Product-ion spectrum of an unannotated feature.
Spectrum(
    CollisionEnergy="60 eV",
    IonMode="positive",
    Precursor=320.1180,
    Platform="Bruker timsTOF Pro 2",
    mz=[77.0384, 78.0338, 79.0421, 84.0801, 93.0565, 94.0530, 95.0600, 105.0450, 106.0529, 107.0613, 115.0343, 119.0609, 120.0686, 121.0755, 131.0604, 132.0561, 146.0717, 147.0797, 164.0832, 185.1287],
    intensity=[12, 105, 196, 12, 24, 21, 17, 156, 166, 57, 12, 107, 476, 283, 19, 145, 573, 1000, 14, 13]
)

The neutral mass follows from [M+H]+ as 320.1180 - 1.0073 = 319.1107 Da.
Of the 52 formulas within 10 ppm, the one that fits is C14H17N5O2S (+1.3 ppm, RDBE 9).
Interpreting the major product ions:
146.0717 C8H8N3+, loss of C6H10N2O2S
132.0561 C7H6N3+, loss of C7H12N2O2S
119.0609 C7H7N2+, loss of C7H11N3O2S
107.0613 C6H7N2+, loss of C8H11N3O2S
79.0421 C5H5N+, loss of C9H13N4O2S
78.0338 C5H4N+, loss of C9H14N4O2S
Fragments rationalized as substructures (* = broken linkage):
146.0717 *Nc1ccc2[nH]c(C)nc2c1
132.0561 *Nc1ccc2[nH]c(*)nc2c1
119.0609 *c1ccc2[nH]c(*)nc2c1
107.0613 *c1cn(CC)c(C)n1
Thus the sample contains 1-ethyl-2-methyl-N-(2-methyl-1H-1,3-benzodiazol-5-yl)-1H-imidazole-4-sulfonamide (C14H17N5O2S), drawn as CCn1cc(S(=O)(=O)Nc2ccc3[nH]c(C)nc3c2)nc1C.
